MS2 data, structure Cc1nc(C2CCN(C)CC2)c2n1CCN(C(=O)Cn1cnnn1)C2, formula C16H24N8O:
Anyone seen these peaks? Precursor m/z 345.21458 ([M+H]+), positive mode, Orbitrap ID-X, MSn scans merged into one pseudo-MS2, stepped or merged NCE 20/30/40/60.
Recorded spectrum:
42.03382 (I=17) <C2H4N+>
55.05419 (I=4) <C4H7+>
70.06491 (I=100) <C4H8N+>
94.06495 (I=3)
96.08054 (I=10) <C6H10N+>
98.09622 (I=7) <C6H12N+>
149.10711 (I=4) <C9H13N2+>
161.10718 (I=8) <C10H13N2+>
202.13380 (I=11) <C12H16N3+>
235.19171 (I=3) <C13H23N4+>
245.17626 (I=3) <C14H21N4+>
274.16646 (I=4)
286.16648 (I=10)
315.19292 (I=18)
317.20865 (I=75)
345.21485 (I=30) <C16H25N8O+>
